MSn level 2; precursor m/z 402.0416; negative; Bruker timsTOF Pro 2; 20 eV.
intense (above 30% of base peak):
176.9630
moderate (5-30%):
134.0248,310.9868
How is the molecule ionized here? [M-H]-. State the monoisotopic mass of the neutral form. 403.0490. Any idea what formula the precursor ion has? C19H14Cl2N3O3-. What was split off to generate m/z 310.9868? C7H7. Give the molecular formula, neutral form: C19H15Cl2N3O3. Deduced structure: c1cc(NC(=O)Cn2ncc(Cl)c(Cl)c2=O)ccc1OCc1ccccc1.
